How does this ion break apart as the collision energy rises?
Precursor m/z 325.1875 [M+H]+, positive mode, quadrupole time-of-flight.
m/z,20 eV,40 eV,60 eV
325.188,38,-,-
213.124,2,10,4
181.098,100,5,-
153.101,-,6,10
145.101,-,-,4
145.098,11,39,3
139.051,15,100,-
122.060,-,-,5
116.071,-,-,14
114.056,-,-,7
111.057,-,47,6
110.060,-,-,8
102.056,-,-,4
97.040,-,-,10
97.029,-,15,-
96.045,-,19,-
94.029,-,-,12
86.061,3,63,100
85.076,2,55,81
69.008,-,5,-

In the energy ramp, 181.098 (C9H13N2O2+) starts as the base peak and 86.061 (C4H8NO+) ends as it.
Which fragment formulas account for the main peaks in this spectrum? 181.098 C9H13N2O2+, 145.098 C6H13N2O2+, 139.051 C6H7N2O2+, 116.071 C5H10NO2+, 111.057 C5H7N2O+, 97.040 C4H5N2O+, 97.029 C5H5O2+, 96.045 C5H6NO+
Write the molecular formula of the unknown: C15H24N4O4
Proposed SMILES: C(CC(=O)N1CCOC(C(=O)NC)C1)Cc1nc(CCC)no1
